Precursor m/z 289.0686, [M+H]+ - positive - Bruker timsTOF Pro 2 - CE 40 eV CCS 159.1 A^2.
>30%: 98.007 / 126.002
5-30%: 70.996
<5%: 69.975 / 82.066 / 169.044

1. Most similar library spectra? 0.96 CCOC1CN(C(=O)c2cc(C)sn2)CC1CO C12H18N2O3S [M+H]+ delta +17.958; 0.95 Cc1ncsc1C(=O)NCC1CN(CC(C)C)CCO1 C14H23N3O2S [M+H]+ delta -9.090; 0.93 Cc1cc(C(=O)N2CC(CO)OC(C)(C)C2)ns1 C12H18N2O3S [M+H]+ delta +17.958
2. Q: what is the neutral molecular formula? C11H16N2O3S2
3. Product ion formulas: 126.002 C5H4NOS+; 98.007 C4H4NS+; 70.996 C3H3S+
4. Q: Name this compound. 3-[3-(methanesulfonylmethyl)pyrrolidine-1-carbonyl]-5-methyl-1,2-thiazole
5. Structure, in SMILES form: Cc1cc(C(=O)N2CCC(CS(C)(=O)=O)C2)ns1
